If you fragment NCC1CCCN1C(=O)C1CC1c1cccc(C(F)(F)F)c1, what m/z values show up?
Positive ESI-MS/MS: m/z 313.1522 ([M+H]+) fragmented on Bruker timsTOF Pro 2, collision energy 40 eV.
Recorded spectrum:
picco 84.081 int. 100 C5H10N+ | picco 144.058 int. 40 C10H8O+ | picco 165.052 int. 26 | picco 185.057 int. 26 C10H8F3+ | picco 193.046 int. 62 C11H7F2O+ | picco 195.042 int. 38 C11H6F3+ | picco 213.053 int. 52 C11H8F3O+ | picco 296.125 int. 31 C16H17F3NO+
